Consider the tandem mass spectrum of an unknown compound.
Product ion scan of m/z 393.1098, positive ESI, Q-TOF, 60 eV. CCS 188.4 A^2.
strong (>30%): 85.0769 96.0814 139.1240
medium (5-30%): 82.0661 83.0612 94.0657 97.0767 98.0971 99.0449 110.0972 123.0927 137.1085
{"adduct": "[M+H]+", "formula": "C16H19F3N2O4S", "smiles": "O=C(O)C(C1CC1)N1CCN(S(=O)(=O)c2cccc(C(F)(F)F)c2)CC1"}
